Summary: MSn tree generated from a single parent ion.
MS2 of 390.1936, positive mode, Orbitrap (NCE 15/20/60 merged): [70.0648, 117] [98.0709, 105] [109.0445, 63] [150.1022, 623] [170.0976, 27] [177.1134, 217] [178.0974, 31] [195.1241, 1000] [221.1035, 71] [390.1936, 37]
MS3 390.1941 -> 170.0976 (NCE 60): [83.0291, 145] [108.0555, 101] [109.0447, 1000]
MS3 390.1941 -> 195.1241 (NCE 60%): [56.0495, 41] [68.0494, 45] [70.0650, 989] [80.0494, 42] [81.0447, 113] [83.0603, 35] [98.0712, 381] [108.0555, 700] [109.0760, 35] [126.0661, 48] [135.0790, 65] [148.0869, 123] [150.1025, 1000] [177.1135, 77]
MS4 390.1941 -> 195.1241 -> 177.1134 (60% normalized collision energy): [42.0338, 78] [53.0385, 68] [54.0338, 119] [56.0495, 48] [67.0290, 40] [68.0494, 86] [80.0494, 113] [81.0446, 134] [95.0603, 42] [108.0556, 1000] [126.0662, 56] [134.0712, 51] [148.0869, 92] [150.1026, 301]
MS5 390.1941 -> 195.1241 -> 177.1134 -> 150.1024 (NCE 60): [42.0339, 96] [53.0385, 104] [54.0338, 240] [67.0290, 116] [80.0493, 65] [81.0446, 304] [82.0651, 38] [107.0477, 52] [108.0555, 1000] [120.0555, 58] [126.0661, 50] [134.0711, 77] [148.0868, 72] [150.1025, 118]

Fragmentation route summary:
C19H25FN5O3+ -(C10H12N4O2)-> C9H13FNO+
C19H25FN5O3+ -(C10H10FNO2)-> C9H15N4O+ -(H2O)-> C9H13N4+ -(CHN)-> C8H12N3+
adduct	[M+H]+
formula	C19H24FN5O3
smiles	O=C1C(NC(=O)NC(CO)Cc2ccc(F)cc2)CCCN1c1ccn(C)n1
